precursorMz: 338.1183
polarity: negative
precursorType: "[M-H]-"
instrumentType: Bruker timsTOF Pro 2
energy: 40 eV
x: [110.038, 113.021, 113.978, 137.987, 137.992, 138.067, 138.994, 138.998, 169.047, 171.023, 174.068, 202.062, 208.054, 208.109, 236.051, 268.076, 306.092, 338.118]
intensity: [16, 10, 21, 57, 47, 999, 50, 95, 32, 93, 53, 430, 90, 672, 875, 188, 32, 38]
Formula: C15H21N3O4S
Smiles: c1(NC(=O)C2CCCN2C(=O)C(C)C)nc(CC(=O)OC)cs1
Name: methyl 2-{2-[1-(2-methylpropanoyl)pyrrolidine-2-amido]-1,3-thiazol-4-yl}acetate
